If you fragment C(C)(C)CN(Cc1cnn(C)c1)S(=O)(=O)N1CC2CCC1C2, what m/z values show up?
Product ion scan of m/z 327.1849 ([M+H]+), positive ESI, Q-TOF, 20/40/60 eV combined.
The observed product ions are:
质荷比  相对强度
68.0502  3
95.0609  46
96.0813  18
124.0873  37
160.0431  13
161.0410  3
217.1008  6
245.1322  31
327.1857  100
CCS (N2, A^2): 181.3
